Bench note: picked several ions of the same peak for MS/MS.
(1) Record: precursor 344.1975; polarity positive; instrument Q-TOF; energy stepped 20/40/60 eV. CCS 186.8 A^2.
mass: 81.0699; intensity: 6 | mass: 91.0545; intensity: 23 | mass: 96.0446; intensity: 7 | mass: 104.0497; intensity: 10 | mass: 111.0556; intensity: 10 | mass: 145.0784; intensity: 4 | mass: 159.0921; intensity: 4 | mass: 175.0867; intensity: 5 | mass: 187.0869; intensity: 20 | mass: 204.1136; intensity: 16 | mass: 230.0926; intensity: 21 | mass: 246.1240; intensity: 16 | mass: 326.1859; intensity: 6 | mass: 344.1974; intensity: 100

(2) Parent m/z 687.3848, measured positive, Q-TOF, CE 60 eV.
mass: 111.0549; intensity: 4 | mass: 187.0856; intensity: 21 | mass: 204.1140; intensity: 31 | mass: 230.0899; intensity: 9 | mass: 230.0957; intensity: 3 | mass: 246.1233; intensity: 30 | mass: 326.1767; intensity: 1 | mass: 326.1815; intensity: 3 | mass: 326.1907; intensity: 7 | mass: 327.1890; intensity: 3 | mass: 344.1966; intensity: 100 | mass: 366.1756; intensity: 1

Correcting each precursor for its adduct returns 343.1902 from 344.1975 as [M+H]+, 343.1888 from 687.3848 as [2M+H]+.
Which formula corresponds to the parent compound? C19H25N3O3. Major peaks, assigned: from the [2M+H]+ precursor, 344.1966 C19H26N3O3+; 246.1233 C13H16N3O2+; 204.1140 C11H14N3O+; 187.0856 C11H11N2O+; 111.0549 C5H7N2O+. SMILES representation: Cn1c(CNC(=O)CC2(O)CCCCC2)cc(=O)n1-c1ccccc1.
